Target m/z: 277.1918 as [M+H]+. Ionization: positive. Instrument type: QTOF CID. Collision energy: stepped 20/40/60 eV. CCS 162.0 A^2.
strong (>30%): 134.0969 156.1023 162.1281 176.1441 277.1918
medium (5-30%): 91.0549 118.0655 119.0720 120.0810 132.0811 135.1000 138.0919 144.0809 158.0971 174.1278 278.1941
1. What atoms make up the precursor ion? C16H25N2O2+
2. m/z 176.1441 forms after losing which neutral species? C4H7NO2
3. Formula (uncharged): C16H24N2O2
4. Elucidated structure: C(CCN1Cc2ccccc2N(C)CC1CC)C(=O)O
